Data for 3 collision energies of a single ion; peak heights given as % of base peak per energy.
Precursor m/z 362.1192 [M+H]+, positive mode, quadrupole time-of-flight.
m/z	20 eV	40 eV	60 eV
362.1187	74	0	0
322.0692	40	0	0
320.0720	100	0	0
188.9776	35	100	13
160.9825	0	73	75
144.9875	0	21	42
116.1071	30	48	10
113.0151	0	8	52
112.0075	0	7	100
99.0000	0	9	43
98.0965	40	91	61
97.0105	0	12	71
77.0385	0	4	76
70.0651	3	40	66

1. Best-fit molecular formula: C16H24ClNO4S
2. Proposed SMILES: CCCOc1cc(C)c(Cl)cc1S(=O)(=O)N1CC(C)OC(C)C1
